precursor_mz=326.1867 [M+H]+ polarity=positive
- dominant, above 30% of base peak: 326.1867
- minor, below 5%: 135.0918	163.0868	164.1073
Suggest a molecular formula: C19H23N3O2
Neutral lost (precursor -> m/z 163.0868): C10H13NO
Rings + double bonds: 10
Functional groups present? amide; methoxy; benzene ring; imidazole
Compound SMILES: COc1ccc2c(c1)CCN(C(=O)C1CCc3nc(C)[nH]c3C1)C2
Instrument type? Orbitrap ID-X
Energy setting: NCE 20
